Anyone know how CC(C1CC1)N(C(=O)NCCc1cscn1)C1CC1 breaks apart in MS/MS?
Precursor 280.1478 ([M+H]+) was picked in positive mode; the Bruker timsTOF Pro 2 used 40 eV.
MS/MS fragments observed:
<pre>
69.070 <87>
85.011 <74>
100.022 <106>
112.022 <1000>
129.048 <191>
155.028 <364>
</pre>
